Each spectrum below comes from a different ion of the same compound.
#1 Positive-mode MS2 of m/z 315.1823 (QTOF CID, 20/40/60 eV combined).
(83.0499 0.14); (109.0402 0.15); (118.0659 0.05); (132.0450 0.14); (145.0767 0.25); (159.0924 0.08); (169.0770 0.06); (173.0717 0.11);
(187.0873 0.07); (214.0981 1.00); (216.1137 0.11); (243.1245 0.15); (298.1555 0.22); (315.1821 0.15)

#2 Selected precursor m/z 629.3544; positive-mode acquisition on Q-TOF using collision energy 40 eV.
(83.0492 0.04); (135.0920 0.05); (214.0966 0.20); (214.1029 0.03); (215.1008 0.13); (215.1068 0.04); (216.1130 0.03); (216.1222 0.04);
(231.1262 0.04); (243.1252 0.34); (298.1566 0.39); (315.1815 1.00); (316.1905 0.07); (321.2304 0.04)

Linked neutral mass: 314.1750 from 315.1823 as [M+H]+; 314.1736 from 629.3544 as [2M+H]+
1. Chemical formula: C17H22N4O2
2. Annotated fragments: from the [2M+H]+ precursor, 315.1815 C17H23N4O2+; 298.1566 C17H20N3O2+; 243.1252 C13H15N4O+; 214.0966 C12H12N3O+; 135.0920 C8H11N2+
3. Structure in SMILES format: Cc1cc(C(=O)Nc2cccc(CN)c2)n(C2CCOCC2)n1
